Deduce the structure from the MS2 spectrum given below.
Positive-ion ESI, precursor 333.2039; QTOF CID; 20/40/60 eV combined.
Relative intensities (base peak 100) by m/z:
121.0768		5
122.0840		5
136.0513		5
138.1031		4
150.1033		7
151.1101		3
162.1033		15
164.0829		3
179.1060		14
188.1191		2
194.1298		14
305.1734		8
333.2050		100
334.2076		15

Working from [M+H]+: M = 333.2039 - 1.0073 = 332.1966 Da.
Mass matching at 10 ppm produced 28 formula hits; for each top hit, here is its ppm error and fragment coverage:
C16H24N6O2 +1.7 ppm, 85%
C13H25FN6O3 -1.8 ppm, 60%
C14H29N4O3P -3.3 ppm, 60%
C11H25ClN10 +4.2 ppm, 68%
C14H23F3N6 +9.0 ppm, 67%
Highest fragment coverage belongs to C16H24N6O2, which deviates by +1.7 ppm and has RDBE 8.
Interpretation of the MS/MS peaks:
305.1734 C14H21N6O2+, loss of ethylene (C2H4)
194.1298 C10H16N3O+, loss of C6H9N3O
162.1033 C9H12N3+, loss of C7H13N3O2
150.1033 C8H12N3+, loss of C8H13N3O2
122.0840 C7H10N2+, loss of C9H15N4O2
Formula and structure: C16H24N6O2; n1c(C)cc(N2CC(OC)CC2c2n[nH]c(=O)n2CC)nc1CC
